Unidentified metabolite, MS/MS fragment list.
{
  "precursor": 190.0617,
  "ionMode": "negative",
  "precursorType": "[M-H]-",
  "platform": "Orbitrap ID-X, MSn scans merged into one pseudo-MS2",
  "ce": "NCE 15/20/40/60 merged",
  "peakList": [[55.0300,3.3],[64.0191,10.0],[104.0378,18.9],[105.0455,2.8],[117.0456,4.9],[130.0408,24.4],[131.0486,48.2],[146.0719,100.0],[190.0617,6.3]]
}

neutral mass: 191.0695
precursor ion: C9H8N3O2-
fragments: 146.0719 C8H8N3-, 131.0486 C7H5N3-, 130.0408 C7H4N3-, 117.0456 C7H5N2-
neutral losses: CO2 (carbon dioxide) to 146.0719, C2H4O2 (acetic acid) to 130.0408
formula: C9H9N3O2
rdbe: 7
groups: carboxylic acid, pyridine, pyrazole
smiles: Cc1cnc2nn(CC(=O)O)cc2c1
